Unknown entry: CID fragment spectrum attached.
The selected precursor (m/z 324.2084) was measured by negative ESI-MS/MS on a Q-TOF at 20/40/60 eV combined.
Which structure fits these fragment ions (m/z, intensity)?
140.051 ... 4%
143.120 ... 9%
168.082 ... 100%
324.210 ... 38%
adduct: [M-H]-
formula: C20H27N3O
smiles: [nH]1cc(C2=CCN(C(C)C(=O)NCC(C)C)CC2)c2ccccc12
